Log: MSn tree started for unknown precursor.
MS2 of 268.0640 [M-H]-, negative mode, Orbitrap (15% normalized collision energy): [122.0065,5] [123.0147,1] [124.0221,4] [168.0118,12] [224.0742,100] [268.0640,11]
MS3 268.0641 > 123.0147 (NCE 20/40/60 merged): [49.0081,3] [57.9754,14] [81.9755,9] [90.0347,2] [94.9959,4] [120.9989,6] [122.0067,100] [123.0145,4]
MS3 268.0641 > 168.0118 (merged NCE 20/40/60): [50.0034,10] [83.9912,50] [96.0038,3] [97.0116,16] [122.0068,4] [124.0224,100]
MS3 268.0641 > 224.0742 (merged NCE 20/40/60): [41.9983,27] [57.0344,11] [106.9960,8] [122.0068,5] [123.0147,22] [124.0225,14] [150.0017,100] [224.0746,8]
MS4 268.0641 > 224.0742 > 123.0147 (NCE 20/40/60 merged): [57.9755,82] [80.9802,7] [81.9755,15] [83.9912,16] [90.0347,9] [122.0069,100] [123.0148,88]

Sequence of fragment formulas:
C12H14NO4S- -(C6H9O4)-> C6H5NS-
C12H14NO4S- -(C5H8O2)-> C7H6NO2S-
C12H14NO4S- -(CO2)-> C11H14NO2S- -(C5H9O2)-> C6H5NS-
Question: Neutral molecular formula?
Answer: C12H15NO4S
Question: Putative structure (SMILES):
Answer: CC(C)(C)OC(=O)N1CCc2sc(C(=O)O)cc21
